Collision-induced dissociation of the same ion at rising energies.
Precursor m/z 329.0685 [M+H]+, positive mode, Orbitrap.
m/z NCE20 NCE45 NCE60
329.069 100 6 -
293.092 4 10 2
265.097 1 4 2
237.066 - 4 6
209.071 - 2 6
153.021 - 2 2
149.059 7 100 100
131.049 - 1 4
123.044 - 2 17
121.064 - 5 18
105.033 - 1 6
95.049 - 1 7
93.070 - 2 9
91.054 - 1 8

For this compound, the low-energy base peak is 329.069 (C17H14ClN2O3+) and the high-energy base peak is 149.059 (C9H9O2+).
FORMULA: C17H13ClN2O3
SMILES: O=C(Cn1c(Cl)nc2ccccc21)c1ccc2c(c1)OCCO2
